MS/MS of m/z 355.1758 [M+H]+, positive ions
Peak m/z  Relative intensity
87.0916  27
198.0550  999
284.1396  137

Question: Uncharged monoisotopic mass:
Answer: 354.1692
Question: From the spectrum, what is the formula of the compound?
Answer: C19H22N4O3
Question: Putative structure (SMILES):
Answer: CCNC(=O)N1CCN(C(=O)c2cnccc2Oc2ccccc2)CC1
Question: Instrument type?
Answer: Orbitrap ID-X
Question: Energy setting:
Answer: NCE 30
